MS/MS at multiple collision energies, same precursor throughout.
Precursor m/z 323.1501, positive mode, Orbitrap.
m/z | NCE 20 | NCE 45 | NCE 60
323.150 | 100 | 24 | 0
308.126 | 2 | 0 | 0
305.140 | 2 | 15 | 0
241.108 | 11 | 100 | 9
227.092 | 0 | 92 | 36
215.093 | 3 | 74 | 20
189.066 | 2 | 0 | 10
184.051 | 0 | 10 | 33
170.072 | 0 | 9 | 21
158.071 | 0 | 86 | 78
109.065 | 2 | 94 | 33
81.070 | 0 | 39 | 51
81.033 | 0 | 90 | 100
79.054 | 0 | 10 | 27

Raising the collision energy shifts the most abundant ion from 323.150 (C18H19N4O2+) to 81.033 (C5H5O+).
What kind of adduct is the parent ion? [M+H]+. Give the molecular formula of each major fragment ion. 305.140 C18H17N4O+, 241.108 C13H13N4O+, 227.092 C12H11N4O+, 215.093 C11H11N4O+, 184.051 C10H6N3O+, 170.072 C10H8N3+, 158.071 C9H8N3+, 109.065 C7H9O+. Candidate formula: C18H18N4O2. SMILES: c1(CC(C)N2CC(O)=C(c3nc4ccccc4[nH]3)C2=N)ccco1.
